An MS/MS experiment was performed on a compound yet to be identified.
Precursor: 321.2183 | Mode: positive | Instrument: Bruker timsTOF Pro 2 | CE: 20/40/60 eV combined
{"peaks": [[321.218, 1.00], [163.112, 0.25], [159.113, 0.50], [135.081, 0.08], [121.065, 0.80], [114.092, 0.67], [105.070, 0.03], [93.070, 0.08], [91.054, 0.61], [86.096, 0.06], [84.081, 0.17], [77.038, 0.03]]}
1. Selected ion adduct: [M+H]+
2. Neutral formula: C18H28N2O3
3. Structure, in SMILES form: O(C)c1ccccc1CC(C)(C)NC(=O)C1CN(CC)CCO1
